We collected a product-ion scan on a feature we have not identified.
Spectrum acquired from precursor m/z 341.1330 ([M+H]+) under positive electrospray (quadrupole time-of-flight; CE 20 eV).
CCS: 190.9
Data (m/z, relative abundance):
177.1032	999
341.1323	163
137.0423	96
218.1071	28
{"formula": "C19H20N2O2S", "smiles": "CC(=O)N1CCc2cc(NC(=O)CSc3ccc(C)cc3)ccc21"}
